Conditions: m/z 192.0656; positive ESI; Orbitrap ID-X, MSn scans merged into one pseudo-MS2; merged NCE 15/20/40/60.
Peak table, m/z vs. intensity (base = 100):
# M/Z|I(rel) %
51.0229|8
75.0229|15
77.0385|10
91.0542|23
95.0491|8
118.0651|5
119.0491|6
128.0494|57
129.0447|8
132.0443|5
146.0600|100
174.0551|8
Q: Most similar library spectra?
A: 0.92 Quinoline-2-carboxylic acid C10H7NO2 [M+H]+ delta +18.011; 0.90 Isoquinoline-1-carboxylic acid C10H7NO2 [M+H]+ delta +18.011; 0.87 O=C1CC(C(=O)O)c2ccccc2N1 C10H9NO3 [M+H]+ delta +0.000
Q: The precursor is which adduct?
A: [M+H]+
Q: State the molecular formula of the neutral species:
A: C10H9NO3
Q: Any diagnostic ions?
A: 91.0542 = benzyl/tropylium, 77.0385 = phenyl
Q: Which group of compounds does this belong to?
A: Organoheterocyclic compounds > Indoles and derivatives
Q: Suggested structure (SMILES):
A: O=C(O)CC1C(=O)Nc2ccccc21
Q: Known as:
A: Oxindole-3-acetic acid
